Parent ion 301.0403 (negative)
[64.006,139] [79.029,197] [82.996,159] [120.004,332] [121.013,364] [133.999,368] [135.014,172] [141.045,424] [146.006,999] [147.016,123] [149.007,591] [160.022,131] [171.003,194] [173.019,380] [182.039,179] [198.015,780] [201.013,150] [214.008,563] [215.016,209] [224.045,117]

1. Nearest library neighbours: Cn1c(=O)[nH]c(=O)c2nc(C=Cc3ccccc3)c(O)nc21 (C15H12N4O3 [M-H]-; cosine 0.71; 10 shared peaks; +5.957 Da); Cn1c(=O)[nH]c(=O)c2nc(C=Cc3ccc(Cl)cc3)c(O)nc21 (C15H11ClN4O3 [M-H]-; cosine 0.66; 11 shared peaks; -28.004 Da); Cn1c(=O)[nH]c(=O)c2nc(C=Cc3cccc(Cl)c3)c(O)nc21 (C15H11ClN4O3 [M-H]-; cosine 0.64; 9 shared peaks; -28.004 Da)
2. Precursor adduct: [M-H]-
3. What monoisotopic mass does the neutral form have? 302.0474
4. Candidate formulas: C13H10N4O3S (+0.7 ppm), C11H17Cl2FO4 (-4.0 ppm), C9H18O7S2 (-6.0 ppm), C13H7FN4O4 (+8.1 ppm); 65 CHNOPSFCl formulas within 10 ppm
5. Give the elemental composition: C13H10N4O3S
6. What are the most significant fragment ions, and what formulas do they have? 82.996 C4H3S-
7. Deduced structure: Cn1c(=O)[nH]c(=O)c2nc(C=Cc3cccs3)c(O)nc21
8. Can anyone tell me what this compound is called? 7-hydroxy-1-methyl-6-[2-(thiophen-2-yl)ethenyl]-1,2,3,4-tetrahydropteridine-2,4-dione
9. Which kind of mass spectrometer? Bruker timsTOF Pro 2
10. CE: 60 eV
11. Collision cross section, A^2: 163.8
